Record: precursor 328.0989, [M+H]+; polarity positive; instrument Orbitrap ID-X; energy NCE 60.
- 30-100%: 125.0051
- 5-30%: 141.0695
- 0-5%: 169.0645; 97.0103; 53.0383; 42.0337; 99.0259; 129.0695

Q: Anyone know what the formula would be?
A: C18H17NO3S
Q: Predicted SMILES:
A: Cc1csc(C(=O)N2CCC3(CC2)OC(=O)c2ccccc23)c1
